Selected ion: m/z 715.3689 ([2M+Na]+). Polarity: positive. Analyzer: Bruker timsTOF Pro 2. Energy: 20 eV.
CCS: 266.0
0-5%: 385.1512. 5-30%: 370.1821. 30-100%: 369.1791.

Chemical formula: C19H26N2O4
Identify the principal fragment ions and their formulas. 369.1791 C19H26N2NaO4+
